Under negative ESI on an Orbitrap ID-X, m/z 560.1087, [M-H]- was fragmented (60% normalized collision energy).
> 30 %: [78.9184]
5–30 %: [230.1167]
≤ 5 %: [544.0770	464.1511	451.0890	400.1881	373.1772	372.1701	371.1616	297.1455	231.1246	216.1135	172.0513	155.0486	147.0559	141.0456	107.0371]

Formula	C23H28BrN7O3S
Smiles	CNS(=O)(=O)c1ccccc1Nc1nc(Nc2ccc(N3CCN(C)CC3)cc2OC)ncc1Br
Name	ALK inhibitor 1
